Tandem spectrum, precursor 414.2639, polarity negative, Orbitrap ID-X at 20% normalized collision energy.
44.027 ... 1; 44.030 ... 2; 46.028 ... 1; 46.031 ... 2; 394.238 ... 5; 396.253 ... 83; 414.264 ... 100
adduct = [M-H]-
candidate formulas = C20H37F4NO3 (+0.5 ppm), C15H35F2N7O4 (-1.6 ppm), C25H37NO4 (-2.6 ppm); 18 CHNOPSFCl formulas within 5 ppm
formula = C25H37NO4
fragments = 396.253 C25H34NO3-
class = Benzene and substituted derivatives / Benzyl alcohols
groups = phenol, alcohol, secondary amine, benzene ring
smiles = OCc1cc(C(O)CNCCCCCCOCCCCc2ccccc2)ccc1O
name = salmeterol
